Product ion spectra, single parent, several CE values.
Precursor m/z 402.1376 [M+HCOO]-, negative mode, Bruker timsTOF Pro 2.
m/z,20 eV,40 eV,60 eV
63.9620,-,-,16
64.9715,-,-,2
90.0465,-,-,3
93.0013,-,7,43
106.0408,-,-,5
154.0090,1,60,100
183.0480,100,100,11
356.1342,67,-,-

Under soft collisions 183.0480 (C9H11O2S-) leads; under hard collisions 154.0090 (C7H6O2S-) leads.
Note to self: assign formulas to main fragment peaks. 356.1342 C20H22NO3S-; 183.0480 C9H11O2S-; 154.0090 C7H6O2S-; 93.0013 C2H5O2S-; 63.9620 O2S-. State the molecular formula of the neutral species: C20H23NO3S. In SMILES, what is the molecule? CCS(=O)(=O)c1cccc(CC(=O)NCc2ccc(C3CC3)cc2)c1. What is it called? N-[(4-cyclopropylphenyl)methyl]-2-[3-(ethanesulfonyl)phenyl]acetamide.
